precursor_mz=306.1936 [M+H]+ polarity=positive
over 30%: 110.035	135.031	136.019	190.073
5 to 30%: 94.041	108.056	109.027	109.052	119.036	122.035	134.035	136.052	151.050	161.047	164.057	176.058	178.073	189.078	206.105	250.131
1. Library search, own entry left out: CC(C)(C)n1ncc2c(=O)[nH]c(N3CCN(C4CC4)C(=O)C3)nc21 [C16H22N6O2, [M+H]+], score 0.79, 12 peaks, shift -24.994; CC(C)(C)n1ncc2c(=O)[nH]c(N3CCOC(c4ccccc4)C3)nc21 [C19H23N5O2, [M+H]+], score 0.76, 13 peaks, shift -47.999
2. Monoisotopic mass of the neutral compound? 305.1852
3. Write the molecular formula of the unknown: C15H23N5O2
4. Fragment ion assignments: 190.073 C8H8N5O+, 161.047 C7H5N4O+, 135.031 C5H3N4O+
5. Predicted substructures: morpholine; pyrazole; pyrimidine
6. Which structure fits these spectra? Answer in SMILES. CC1(C)CN(c2nc3c(cnn3C(C)(C)C)c(=O)[nH]2)CCO1
7. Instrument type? Bruker timsTOF Pro 2
8. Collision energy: 60 eV
9. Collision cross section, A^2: 175.5
